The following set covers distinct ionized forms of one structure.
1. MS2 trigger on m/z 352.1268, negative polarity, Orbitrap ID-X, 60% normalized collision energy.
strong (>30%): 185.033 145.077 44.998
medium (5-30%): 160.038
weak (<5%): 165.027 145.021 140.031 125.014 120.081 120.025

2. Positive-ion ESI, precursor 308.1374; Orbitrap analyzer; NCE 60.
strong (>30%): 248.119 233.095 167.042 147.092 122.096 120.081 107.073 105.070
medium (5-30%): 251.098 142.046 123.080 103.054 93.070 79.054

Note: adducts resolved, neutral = 307.1286 from 352.1268 as [M+HCOO]-, 307.1301 from 308.1374 as [M+H]+.
1. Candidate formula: C16H16F3N3
2. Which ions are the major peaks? from the [M+HCOO]- precursor, 185.033 C8H4F3N2-, 165.027 C8H3F2N2-, 145.077 C9H9N2-, 120.081 C8H10N-
3. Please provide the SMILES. c1(C)cc(C)cc(NC(N)=Nc2ccccc2C(F)(F)F)c1
4. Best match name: 1A-116
